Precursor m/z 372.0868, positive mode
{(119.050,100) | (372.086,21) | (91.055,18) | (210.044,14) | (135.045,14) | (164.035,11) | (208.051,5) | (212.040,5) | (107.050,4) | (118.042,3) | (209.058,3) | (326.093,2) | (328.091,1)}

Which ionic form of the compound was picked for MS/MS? [M+H]+
Formula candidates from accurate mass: C17H14ClN5O3 (+2.7 ppm), C13H22ClNO7S (-2.8 ppm), C9H15ClF5N5O3 (+3.1 ppm); 137 CHNOPSFCl formulas within 10 ppm
From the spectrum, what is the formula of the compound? C17H14ClN5O3
Major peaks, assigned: 164.035 C8H6NO3+, 119.050 C8H7O+, 91.055 C7H7+
Inferred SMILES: Cc1nc(-c2ccc(NC(=O)c3cc([N+](=O)[O-])ccc3C)cc2Cl)n[nH]1
What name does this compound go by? N-[3-chloro-4-(5-methyl-1H-1,2,4-triazol-3-yl)phenyl]-2-methyl-5-nitrobenzamide
Which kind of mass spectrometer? Bruker timsTOF Pro 2
Collision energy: 40 eV
Collision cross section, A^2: 196.5
